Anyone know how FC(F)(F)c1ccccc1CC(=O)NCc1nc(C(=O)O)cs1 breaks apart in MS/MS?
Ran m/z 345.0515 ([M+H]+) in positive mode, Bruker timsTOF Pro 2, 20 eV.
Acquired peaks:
>30%: [159.023 345.052]
5-30%: [141.012 141.996 143.992 159.042 285.033 287.029 327.042]
<5%: [241.043 305.039 307.035]
Ion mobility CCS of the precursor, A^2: 169.4
